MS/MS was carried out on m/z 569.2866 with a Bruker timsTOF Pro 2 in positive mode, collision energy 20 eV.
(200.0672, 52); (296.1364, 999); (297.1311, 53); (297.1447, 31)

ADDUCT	[2M+Na]+
FORMULA	C15H19N3O2
